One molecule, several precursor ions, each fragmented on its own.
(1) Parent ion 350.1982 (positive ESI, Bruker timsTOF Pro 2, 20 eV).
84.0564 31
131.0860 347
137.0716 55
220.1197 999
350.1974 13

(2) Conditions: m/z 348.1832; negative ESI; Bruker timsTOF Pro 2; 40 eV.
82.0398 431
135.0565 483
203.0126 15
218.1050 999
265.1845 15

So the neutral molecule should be 349.1909 from 350.1982 as [M+H]+, 349.1905 from 348.1832 as [M-H]-.
Formula: C20H23N5O
Fragments: from the [M+H]+ precursor, 220.1197 C10H14N5O+; 137.0716 C7H9N2O+; 131.0860 C10H11+; 84.0564 C3H6N3+
Smiles: Cn1nccc1CCC(=O)Nc1ccnn1C1CCCc2ccccc21
Name: 3-(1-methyl-1H-pyrazol-5-yl)-N-[1-(1,2,3,4-tetrahydronaphthalen-1-yl)-1H-pyrazol-5-yl]propanamide
